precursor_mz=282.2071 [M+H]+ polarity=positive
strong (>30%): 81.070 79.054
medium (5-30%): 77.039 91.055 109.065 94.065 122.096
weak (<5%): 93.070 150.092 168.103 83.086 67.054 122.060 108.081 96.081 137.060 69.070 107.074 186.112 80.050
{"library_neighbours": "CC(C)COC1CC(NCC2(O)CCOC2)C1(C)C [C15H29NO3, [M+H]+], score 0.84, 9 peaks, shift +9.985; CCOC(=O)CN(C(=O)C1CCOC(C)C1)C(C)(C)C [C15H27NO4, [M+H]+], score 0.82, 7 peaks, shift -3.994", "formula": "C16H27NO3", "precursor_ion": "C16H28NO3+", "fragments": "109.065 C7H9O+, 91.055 C7H7+, 81.070 C6H9+, 79.054 C6H7+, 77.039 C6H5+", "smiles": "CN(C(=O)C1CCC(C(=O)O)CC1)C1CCC(C)(C)C1", "instrument": "Bruker timsTOF Pro 2", "collision_energy": "60 eV", "ccs": "173.8"}
